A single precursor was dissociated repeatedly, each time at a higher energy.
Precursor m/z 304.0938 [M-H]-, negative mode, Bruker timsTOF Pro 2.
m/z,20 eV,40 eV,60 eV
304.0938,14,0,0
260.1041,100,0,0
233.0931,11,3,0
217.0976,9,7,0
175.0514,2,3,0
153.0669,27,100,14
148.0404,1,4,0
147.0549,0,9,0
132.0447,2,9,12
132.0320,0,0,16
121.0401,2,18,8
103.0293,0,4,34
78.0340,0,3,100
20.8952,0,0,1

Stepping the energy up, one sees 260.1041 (C13H14N3O3-) lose its lead to 78.0340 (C5H4N-).
Formula	C14H15N3O5
Smiles	CC(C)N1C(=O)CC(NC(=O)c2ccc(C(=O)O)nc2)C1=O
